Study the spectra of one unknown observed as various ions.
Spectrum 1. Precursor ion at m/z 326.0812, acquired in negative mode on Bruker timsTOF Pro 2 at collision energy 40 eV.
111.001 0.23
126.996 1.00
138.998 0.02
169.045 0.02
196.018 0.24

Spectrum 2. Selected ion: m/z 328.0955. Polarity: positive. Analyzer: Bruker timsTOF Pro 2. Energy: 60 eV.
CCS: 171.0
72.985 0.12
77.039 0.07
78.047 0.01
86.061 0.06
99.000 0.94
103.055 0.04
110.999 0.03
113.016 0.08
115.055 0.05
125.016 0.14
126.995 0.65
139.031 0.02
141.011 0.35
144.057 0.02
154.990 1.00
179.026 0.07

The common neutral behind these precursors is 327.0885 from 326.0812 as [M-H]-; 327.0882 from 328.0955 as [M+H]+.
Formula	C15H18ClNO5
Fragments	from the [M-H]- precursor, 126.996 C6H4ClO-, 111.001 C6H4Cl-
Smiles	CCCOc1ccc(Cl)cc1C(=O)N1CCOC(C(=O)O)C1
